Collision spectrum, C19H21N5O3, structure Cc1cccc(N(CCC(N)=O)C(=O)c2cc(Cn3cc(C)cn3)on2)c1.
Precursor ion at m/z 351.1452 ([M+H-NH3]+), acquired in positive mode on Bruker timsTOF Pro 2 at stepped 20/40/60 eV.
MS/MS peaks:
strong (>30%): 91.0545 95.0604 144.0810 160.0396 164.0823 176.0830 297.1350 309.1352
Collision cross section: 185.6
